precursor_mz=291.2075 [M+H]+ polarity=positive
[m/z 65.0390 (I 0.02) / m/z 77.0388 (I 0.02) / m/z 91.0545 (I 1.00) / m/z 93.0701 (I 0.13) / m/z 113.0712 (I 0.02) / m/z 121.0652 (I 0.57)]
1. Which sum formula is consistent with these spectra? C17H26N2O2
2. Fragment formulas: 121.0652 C8H9O+, 93.0701 C7H9+, 91.0545 C7H7+
3. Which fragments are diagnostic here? 91.0545 = benzyl/tropylium
4. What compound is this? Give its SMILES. O(C)c1ccccc1CN(C)C1CCN(C(C)(C)C)C1=O
5. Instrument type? Bruker timsTOF Pro 2
6. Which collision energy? 40 eV
7. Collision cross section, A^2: 169.6
